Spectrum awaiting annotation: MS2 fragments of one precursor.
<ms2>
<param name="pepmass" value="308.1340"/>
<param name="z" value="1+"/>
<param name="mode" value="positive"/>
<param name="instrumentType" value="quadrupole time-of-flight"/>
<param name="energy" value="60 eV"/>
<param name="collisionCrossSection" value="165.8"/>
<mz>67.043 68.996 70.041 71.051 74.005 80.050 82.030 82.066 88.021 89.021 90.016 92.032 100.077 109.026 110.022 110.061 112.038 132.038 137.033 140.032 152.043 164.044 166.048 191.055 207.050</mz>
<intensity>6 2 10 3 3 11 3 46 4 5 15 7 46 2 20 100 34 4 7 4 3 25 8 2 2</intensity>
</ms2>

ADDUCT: [M+H]+
FORMULA: C11H16F3N5O2
SMILES: O=C(NCC(n1cncn1)C(F)(F)F)C1(O)CCCNC1
NAME: 3-hydroxy-N-[3,3,3-trifluoro-2-(1H-1,2,4-triazol-1-yl)propyl]piperidine-3-carboxamide
